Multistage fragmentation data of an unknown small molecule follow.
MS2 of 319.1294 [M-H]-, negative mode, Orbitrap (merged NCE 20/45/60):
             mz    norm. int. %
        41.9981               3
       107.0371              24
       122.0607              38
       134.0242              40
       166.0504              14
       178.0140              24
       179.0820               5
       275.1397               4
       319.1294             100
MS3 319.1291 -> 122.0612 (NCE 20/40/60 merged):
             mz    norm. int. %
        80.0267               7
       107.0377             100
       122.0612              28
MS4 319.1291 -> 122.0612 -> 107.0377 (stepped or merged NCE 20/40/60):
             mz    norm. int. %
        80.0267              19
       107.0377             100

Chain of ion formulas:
C16H19N2O5- -(C9H11NO4)-> C7H8NO- -(CH3)-> C6H5NO-
formula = C16H20N2O5
smiles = COc1cc(NC(=O)CN2CCCCCC2=O)ccc1C(=O)O
